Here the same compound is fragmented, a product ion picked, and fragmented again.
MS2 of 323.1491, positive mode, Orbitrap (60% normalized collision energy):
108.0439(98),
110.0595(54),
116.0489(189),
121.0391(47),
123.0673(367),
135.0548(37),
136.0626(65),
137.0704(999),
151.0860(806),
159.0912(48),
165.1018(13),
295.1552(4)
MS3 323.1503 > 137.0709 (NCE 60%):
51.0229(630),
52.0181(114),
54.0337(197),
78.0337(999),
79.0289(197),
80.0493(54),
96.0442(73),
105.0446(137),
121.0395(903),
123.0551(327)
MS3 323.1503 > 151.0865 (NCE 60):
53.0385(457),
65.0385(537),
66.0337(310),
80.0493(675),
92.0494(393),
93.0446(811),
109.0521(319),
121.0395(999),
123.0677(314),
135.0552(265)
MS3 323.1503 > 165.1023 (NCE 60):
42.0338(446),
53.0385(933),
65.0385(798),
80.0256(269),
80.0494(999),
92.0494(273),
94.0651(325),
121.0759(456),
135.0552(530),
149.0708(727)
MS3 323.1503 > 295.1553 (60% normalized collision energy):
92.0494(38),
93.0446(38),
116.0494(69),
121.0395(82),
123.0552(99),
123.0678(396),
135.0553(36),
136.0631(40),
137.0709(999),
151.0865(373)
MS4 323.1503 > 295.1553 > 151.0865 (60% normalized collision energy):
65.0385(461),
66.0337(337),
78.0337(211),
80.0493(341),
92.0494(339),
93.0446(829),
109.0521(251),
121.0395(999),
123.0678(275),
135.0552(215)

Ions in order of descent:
C18H19N4O2+ -(C11H10N2O)-> C7H9N2O+
C18H19N4O2+ -(C10H8N2O)-> C8H11N2O+
C18H19N4O2+ -(C9H6N2O)-> C9H13N2O+
C18H19N4O2+ -(CO)-> C17H19N4O+ -(C9H8N2)-> C8H11N2O+
- Ionized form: [M+H]+
- Neutral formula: C18H18N4O2
- Structure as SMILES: N1(c2ccnc(OC)c2)CCN(Cc2cccc(C#N)c2)CC1=O
